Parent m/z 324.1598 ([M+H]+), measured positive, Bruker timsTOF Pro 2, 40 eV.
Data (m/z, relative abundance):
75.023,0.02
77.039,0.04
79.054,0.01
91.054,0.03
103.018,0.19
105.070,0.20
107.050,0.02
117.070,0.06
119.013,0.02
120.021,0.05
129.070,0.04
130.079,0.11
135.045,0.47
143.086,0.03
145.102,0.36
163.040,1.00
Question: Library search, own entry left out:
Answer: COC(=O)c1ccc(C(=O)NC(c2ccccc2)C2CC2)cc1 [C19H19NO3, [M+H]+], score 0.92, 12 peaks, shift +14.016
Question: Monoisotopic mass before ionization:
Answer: 323.1521
Question: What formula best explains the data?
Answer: C20H21NO3
Question: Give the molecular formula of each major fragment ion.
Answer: 163.040 C9H7O3+; 145.102 C11H13+; 135.045 C8H7O2+
Question: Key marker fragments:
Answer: 91.054 = benzyl/tropylium, 77.039 = phenyl
Question: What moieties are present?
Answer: ester; amide; methoxy; benzene ring
Question: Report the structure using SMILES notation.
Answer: COC(=O)c1ccc(C(=O)NC(c2ccc(C)cc2)C2CC2)cc1
Question: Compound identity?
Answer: methyl 4-{[cyclopropyl(4-methylphenyl)methyl]carbamoyl}benzoate
